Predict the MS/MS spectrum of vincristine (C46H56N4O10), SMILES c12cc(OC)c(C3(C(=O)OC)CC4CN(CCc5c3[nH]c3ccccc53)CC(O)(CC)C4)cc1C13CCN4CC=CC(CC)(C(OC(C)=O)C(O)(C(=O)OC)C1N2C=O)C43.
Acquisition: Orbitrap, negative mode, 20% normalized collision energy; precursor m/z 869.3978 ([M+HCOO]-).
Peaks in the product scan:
59.0132   100,
733.3588   18,
75.0080   15,
661.3406   11
